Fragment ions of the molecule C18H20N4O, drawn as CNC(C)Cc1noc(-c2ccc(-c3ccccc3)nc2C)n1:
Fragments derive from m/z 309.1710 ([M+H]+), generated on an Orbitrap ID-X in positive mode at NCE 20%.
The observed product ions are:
strong (>30%): 196.076 309.171 [C18H21N4O+]
medium (5-30%): 58.065 [C3H8N+] 97.076 213.102 252.113 [C15H14N3O+]
weak (<5%): 73.076 114.103 [C5H12N3+]
